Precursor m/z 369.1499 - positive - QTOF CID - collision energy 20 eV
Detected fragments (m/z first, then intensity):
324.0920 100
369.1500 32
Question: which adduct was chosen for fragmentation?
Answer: [M+H]+
Question: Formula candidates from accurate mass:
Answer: C18H20N6OS (+1.9 ppm), C23H22F2S (+4.3 ppm), C14H26Cl2F4N2 (+4.6 ppm), C13H20F4N6S (+5.4 ppm); 95 CHNOPSFCl formulas within 10 ppm
Question: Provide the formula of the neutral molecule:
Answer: C18H20N6OS
Question: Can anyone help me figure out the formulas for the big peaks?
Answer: 324.0920 C16H14N5OS+
Question: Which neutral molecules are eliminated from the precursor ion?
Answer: C2H7N (dimethylamine or ethylamine) to 324.0920
Question: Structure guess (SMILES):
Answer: CCNC(=O)c1ccc(N2CCN(c3ncnc4sccc34)CC2)nc1
